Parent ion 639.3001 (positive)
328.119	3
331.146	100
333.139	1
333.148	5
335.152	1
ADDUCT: [2M+Na]+
FORMULA: C16H24N2O2S
INSTRUMENT: Bruker timsTOF Pro 2
COLLISION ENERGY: 40 eV
CCS: 252.8
